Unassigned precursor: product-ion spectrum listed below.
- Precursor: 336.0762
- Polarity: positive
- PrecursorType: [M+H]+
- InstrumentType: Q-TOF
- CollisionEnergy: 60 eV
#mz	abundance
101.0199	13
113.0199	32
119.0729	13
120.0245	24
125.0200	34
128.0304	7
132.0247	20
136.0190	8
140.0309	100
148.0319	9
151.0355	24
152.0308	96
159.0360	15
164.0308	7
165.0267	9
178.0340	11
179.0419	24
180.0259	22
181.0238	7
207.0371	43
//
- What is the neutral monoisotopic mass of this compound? 335.0682
- Formula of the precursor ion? C16H10F4N3O+
- Annotate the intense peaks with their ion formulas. 207.0371 C10H5F2N2O+, 140.0309 C7H4F2N+, 113.0199 C6H3F2+
- What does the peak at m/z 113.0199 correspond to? C6H3F2+
- Assign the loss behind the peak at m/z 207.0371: C6H5F2N
- Elemental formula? C16H9F4N3O
- Hydrogen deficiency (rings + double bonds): 12
- Substructures: amide; benzene ring; pyrazole; aryl fluoride
- Structural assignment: O=C(Nc1cc(F)ccc1F)c1cnn(-c2ccc(F)cc2F)c1
